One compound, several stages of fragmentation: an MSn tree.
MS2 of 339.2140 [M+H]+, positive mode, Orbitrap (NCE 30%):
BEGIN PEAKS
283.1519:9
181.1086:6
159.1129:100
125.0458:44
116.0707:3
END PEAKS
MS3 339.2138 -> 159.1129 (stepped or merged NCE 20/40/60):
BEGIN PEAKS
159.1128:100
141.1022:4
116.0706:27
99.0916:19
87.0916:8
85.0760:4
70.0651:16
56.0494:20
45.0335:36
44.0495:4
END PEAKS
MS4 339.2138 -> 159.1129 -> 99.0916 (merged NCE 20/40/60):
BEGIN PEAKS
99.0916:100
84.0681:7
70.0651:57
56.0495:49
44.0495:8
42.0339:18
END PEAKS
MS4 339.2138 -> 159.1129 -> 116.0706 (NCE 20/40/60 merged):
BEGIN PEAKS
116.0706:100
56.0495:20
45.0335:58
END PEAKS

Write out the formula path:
C15H27N6O3+ -(C8H12N4O)-> C7H15N2O2+ -(C2H4O2)-> C5H11N2+
C15H27N6O3+ -(C8H12N4O)-> C7H15N2O2+ -(C2H5N)-> C5H10NO2+
1. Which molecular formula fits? C15H26N6O3
2. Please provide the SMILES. COCC(=O)N1CCN(C(=O)NCc2ncnn2C(C)(C)C)CC1
